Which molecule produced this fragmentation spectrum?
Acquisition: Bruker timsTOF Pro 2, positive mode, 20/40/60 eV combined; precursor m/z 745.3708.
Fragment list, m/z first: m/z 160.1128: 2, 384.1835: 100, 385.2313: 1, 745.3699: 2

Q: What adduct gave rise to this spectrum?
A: [2M+Na]+
Q: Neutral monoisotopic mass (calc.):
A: 361.1903
Q: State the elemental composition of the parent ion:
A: C42H46N10NaO2+
Q: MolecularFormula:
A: C21H23N5O
Q: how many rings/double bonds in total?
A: 13
Q: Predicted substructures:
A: amide; aniline nitrogen; benzene ring; pyridine; piperidine; pyrazole
Q: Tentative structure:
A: CN(C(=O)c1cccnc1-n1cccn1)C1CCCN(c2ccccc2)C1
